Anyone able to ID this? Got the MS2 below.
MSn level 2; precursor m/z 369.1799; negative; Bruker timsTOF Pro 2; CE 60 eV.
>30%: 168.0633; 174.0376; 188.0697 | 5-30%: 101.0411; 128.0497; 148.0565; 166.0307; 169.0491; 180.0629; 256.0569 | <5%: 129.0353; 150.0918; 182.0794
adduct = [M-H]-
formula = C19H25F3N2O2
smiles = N(C(=O)C1COCCN1C1CCCC1)c1cccc(CCC(F)(F)F)c1
